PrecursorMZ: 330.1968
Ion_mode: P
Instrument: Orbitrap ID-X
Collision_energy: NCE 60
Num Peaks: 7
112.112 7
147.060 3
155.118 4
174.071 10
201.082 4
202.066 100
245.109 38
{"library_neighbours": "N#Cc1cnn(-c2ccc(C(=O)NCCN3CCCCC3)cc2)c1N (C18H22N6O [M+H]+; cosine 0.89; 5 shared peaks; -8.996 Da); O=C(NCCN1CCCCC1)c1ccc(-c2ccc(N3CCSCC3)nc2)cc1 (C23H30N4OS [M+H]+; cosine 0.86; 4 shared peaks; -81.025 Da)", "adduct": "[M+H]+", "formula": "C19H24FN3O", "precursor_ion": "C19H25FN3O+", "fragments": "245.109 C14H14FN2O+; 202.066 C12H9FNO+; 201.082 C12H10FN2+; 174.071 C11H9FN+; 112.112 C7H14N+", "neutral_losses": "C5H11N (piperidine) to 245.109", "groups": "amide; tertiary amine; benzene ring; piperidine; aryl fluoride", "smiles": "Cn1cc(-c2ccc(F)cc2)cc1C(=O)NCCN1CCCCC1", "name": "4-(4-FLUOROPHENYL)-1-METHYL-N-[2-(PIPERIDIN-1-YL)ETHYL]-1H-PYRROLE-2-CARBOXAMIDE"}
